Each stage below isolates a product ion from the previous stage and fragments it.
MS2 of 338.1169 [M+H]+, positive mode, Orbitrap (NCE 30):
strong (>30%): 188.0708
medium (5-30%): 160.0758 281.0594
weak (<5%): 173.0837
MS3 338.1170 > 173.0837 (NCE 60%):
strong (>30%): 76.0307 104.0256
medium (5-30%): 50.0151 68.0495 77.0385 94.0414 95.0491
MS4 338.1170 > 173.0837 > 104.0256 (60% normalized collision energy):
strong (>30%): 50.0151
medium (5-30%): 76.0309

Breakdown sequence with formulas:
C15H20N3O4S+ -(C4H9N2O3S)-> C11H11NO+ -(C4H7N)-> C7H4O+
{"formula": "C15H19N3O4S", "smiles": "NS(=O)(=O)C1CCN(C(=O)c2ccc(C(=O)NC3CC3)cc2)C1", "name": "N-cyclopropyl-4-(3-sulfamoylpyrrolidine-1-carbonyl)benzamide"}
